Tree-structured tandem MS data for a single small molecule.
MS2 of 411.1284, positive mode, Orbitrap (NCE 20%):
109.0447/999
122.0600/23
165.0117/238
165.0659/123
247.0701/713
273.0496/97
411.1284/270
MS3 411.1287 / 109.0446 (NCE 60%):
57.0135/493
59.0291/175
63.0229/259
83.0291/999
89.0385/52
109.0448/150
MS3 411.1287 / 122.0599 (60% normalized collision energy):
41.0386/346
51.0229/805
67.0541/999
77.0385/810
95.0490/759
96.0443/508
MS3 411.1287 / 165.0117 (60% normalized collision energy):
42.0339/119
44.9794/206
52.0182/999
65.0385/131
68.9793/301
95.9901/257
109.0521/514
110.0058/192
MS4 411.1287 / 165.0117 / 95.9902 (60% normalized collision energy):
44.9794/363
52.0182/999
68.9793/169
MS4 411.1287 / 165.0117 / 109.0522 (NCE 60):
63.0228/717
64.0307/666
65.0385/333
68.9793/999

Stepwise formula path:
C21H20FN4O2S+, minus C14H14N4O2S gives C7H6F+
C21H20FN4O2S+, minus C14H12FN3OS gives C7H8NO+
C21H20FN4O2S+, minus C14H15FN2O gives C7H5N2OS+
Adduct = [M+H]+
Formula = C21H19FN4O2S
Smiles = Cc1nn(Cc2ccc(F)cc2)c2sc(C(=O)NCCc3ccc(=O)[nH]c3)cc12
